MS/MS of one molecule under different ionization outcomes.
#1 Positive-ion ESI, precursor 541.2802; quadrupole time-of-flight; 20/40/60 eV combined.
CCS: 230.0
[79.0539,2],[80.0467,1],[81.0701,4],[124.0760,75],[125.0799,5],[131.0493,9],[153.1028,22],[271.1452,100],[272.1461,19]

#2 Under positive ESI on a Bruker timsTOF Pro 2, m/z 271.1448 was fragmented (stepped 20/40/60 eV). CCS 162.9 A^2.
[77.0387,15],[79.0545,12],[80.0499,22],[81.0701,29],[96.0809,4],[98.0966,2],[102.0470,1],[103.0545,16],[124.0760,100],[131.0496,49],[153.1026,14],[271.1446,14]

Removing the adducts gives 270.1365 from 541.2802 as [2M+H]+, 270.1375 from 271.1448 as [M+H]+.
Q: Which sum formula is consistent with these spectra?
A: C16H18N2O2
Q: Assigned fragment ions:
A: from the [2M+H]+ precursor, 271.1452 C16H19N2O2+, 153.1028 C8H13N2O+, 131.0493 C9H7O+, 124.0760 C7H10NO+, 81.0701 C6H9+
Q: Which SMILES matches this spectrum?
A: O=C(NCc1coc2ccccc12)N1CC2CCC1C2
